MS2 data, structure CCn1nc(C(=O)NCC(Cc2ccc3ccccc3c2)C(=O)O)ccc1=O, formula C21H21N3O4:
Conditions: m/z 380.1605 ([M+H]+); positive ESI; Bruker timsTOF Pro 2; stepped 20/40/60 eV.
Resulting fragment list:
+++ over 30% | 167.0862 [C13H11+]; 195.0813 [C14H11O+]
++ 5 to 30% | 141.0705 [C11H9+]; 151.0512 [C7H7N2O2+]; 152.0606; 165.0706 [C13H9+]; 168.0804; 380.1608 [C21H22N3O4+]
CCS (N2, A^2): 180.3
